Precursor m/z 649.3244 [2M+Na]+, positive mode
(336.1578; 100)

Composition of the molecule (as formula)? C19H23NO3
Elemental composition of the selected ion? C38H46N2NaO6+
Instrument: Bruker timsTOF Pro 2
Energy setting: 20 eV
Collision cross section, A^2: 249.8
